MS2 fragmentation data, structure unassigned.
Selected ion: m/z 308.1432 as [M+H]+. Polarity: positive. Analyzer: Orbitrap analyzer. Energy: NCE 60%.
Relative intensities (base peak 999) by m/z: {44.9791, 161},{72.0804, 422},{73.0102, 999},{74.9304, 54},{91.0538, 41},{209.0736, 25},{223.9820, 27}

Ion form [M+H]+; neutral M computed as 308.1432 - 1.0073 = 307.1359.
Candidate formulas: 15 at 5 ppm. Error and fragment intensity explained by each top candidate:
C8H21N9S2 -0.7 ppm, 94%
C15H21N3O2S +1.5 ppm, 95%
C10H22ClN7S +4.3 ppm, 94%
Consensus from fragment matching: C15H21N3O2S (+1.5 ppm error, RDBE 7).
The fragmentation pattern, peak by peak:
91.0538 C7H7+, loss of C8H15N3O2S
72.0804 C4H10N+, loss of C11H12N2O2S
44.9791 CHS+, loss of C14H21N3O2
Matched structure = ethyl 4-(5-propyl-2-thioxo-1,3,5-triazinan-1-yl)benzoate, C15H21N3O2S, CCCN1CNC(=S)N(c2ccc(C(=O)OCC)cc2)C1
